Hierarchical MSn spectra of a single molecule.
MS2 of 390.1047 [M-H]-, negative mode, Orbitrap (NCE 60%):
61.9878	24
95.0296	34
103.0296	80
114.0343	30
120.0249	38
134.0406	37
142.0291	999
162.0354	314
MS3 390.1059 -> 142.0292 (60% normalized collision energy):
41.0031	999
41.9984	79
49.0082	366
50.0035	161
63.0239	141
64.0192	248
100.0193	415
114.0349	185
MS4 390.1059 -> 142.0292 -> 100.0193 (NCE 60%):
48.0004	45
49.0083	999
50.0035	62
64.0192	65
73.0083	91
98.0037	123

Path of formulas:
C22H14F2N3O2- -(C13H10F2N2O)-> C9H4NO- -(C2H2O)-> C7H2N-
formula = C22H15F2N3O2
smiles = c1c(F)cccc1C(NC(=O)c1cc(=O)[nH]c2ccc(F)cc12)c1ccccn1
